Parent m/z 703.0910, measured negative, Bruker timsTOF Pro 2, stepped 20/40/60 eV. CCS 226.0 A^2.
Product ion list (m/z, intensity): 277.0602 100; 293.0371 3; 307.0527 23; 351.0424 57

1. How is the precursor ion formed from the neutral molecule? [2M-H]-
2. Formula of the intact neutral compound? C16H11F3N2O2S
